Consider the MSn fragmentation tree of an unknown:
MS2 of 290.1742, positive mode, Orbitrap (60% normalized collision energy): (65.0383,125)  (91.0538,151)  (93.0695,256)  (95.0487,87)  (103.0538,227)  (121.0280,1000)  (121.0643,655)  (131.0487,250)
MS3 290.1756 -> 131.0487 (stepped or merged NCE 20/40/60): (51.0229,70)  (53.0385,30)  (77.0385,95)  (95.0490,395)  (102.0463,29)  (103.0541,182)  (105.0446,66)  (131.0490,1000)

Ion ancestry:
C17H24NO3+ -(C8H17NO2)-> C9H7O+
Precursor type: [M+H]+. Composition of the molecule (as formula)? C17H23NO3. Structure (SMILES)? CCOc1ccccc1C(=O)N1CCOC2CCCCC21.
